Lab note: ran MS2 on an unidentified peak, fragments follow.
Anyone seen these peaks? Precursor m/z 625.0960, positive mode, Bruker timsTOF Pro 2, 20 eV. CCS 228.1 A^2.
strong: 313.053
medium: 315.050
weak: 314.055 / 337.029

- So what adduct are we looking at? [2M+H]+
- Enter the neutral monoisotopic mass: 312.0448
- Formula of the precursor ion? C24H27Cl2N8O4S2+
- Predicted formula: C12H13ClN4O2S
- Count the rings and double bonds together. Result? 8
- Output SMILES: CS(=O)c1nncn1CC(=O)NCc1ccc(Cl)cc1
